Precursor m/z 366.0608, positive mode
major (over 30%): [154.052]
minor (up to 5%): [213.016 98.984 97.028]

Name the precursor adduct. [M+H]+. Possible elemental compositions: C10H13FN5O7P (-0.4 ppm), C13H18ClFN3O2PS (+1.5 ppm), C11H17FN5O2PS2 (-2.8 ppm), C20H7N5O3 (-3.7 ppm); 65 CHNOPSFCl formulas within 5 ppm. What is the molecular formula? C10H13FN5O7P. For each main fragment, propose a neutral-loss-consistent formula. 213.016 C5H10O7P+, 154.052 C5H5FN5+. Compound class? Nucleosides, nucleotides, and analogues > Purine nucleotides > Purine ribonucleotides. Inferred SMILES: Nc1nc(F)nc2c1ncn2C1OC(COP(=O)(O)O)C(O)C1O. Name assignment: fludarabine phosphate. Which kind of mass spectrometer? Orbitrap ID-X. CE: NCE 20.
